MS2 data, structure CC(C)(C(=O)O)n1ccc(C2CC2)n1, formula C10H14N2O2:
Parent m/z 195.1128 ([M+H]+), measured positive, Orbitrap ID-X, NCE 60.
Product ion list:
strong (above 30% of base peak): [81.044 [C4H5N2+]]
medium (5-30%): [41.038 [C3H5+]	59.049 [C3H7O+]	69.044 [C3H5N2+]	82.065	99.055	109.076 [C6H9N2+]]
weak (below 5%): [45.033 [C2H5O+]	54.034	67.041	121.076 [C7H9N2+]	123.091 [C7H11N2+]	149.107 [C9H13N2+]]
